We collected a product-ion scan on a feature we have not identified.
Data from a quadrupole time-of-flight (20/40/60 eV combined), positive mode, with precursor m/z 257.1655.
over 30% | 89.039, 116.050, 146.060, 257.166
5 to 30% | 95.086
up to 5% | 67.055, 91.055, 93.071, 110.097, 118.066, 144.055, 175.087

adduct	[M+H]+
formula	C16H20N2O
smiles	COc1cc(C#N)ccc1CN1CCCC1C1CC1
